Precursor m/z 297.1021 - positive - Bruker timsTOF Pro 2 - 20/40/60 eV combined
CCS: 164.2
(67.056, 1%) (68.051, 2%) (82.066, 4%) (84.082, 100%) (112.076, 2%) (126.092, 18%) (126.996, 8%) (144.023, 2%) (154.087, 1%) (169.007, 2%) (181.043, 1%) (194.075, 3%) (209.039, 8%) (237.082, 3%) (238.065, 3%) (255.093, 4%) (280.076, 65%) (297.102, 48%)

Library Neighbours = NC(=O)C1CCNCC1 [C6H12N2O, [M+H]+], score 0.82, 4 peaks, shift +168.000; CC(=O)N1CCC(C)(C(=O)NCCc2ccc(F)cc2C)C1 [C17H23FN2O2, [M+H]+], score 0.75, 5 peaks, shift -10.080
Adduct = [M+H]+
Formula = C12H16N4O3S
Smiles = NC(=O)c1csc(NC(=O)C2(C)CCN(C(C)=O)C2)n1
